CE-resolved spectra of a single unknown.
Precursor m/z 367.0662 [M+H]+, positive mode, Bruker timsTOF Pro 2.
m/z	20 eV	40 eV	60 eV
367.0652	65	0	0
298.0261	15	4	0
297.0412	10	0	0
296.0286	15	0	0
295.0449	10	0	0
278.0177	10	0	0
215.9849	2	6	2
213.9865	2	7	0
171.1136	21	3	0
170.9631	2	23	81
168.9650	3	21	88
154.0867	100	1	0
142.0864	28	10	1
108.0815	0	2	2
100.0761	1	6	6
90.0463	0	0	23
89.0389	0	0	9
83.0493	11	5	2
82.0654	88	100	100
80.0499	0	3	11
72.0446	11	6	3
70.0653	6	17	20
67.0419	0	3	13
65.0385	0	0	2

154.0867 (C8H12NO2+) is most intense at low collision energy but is overtaken by 82.0654 (C5H8N+) at high collision energy.
For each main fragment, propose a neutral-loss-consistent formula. 296.0286 C13H15BrNO2+; 171.1136 C8H15N2O2+; 168.9650 C7H6Br+; 154.0867 C8H12NO2+; 142.0864 C7H12NO2+; 90.0463 C7H6+; 83.0493 C5H7O+; 82.0654 C5H8N+
Candidate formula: C16H19BrN2O3
Which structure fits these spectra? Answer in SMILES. CC1OC2(CCN(C(=O)Cc3ccc(Br)cc3)CC2)NC1=O
What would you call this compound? 8-[2-(4-bromophenyl)acetyl]-2-methyl-1-oxa-4,8-diazaspiro[4.5]decan-3-one
